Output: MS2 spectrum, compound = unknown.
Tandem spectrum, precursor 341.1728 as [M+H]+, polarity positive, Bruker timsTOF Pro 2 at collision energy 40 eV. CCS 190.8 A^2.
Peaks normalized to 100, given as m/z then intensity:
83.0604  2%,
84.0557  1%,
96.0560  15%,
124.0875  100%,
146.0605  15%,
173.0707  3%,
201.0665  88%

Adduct [M+H]+ -> M = 341.1728 - 1.0073 = 340.1655 Da
Formula: C17H20N6O2, +2.2 ppm, RDBE 11 (one of 49 candidates at 10 ppm).
Main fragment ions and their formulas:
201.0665 C11H9N2O2+, loss of C6H12N4
124.0875 C6H10N3+, loss of C11H11N3O2
96.0560 C4H6N3+, loss of C13H15N3O2
Fragment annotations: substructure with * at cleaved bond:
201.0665 *C(=O)c1cc(-c2ccc(OC)cc2)n[nH]1
124.0875 *C(CC)c1nc(C)n[nH]1
96.0560 *C(*)c1nc(C)n[nH]1
Output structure n1[nH]c(C(=O)NC(CC)c2nc(C)n[nH]2)cc1-c1ccc(OC)cc1, formula C17H20N6O2.
The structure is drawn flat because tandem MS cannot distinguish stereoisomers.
